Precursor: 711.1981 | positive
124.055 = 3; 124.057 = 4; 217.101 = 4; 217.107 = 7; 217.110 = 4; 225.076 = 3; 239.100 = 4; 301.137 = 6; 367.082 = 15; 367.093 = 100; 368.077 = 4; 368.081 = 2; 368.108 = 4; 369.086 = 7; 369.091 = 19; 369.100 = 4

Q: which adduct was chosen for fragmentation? [2M+Na]+
Which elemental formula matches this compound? C17H17ClN4O2
Proposed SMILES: C(=O)(NCC(C)Oc1ccc(Cl)cc1)c1c(C)nn2cccnc12
Instrument: Bruker timsTOF Pro 2
Collision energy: 60 eV
CCS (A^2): 255.0
